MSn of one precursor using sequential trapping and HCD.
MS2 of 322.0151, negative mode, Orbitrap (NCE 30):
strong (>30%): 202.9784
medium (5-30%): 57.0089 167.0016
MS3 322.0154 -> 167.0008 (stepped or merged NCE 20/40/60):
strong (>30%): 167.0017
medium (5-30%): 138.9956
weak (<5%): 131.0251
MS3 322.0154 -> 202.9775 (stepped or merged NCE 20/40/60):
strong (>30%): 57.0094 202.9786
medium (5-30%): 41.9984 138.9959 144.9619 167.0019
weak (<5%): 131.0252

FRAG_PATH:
C14H10Cl2N3O2- -(C7H6ClNO)-> C7H4ClN2O-
C14H10Cl2N3O2- -(C7H5NO)-> C7H5Cl2N2O-
Which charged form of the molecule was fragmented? [M-H]-. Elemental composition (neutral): C14H11Cl2N3O2. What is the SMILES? O=C(NNC(=O)c1ccc(Cl)cc1Cl)Nc1ccccc1. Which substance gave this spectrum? 2-(2,4-dichlorobenzoyl)-N-phenylhydrazinecarboxamide.
